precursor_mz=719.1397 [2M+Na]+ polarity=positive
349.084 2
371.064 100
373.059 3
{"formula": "C17H14F2N2O2S", "instrument": "Bruker timsTOF Pro 2", "collision_energy": "20 eV", "ccs": "243.6"}
